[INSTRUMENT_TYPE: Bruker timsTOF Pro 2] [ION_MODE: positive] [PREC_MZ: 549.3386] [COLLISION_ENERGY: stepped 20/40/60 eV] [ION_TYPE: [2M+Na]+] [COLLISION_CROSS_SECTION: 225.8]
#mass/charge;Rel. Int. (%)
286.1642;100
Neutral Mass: 263.1746
Formula: C13H21N5O
Rdbe: 6
